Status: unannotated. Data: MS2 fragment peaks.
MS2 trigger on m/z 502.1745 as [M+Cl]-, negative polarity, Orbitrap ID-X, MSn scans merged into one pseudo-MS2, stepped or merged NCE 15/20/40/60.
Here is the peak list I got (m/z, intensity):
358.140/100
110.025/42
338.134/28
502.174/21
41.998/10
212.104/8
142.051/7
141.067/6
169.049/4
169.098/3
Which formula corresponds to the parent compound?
C22H30FN3O7
Propose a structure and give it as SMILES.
C(OC(=O)NC(C(=O)NC(C)C(=O)NC(CC(=O)OC)C(=O)CF)C(C)C)c1ccccc1
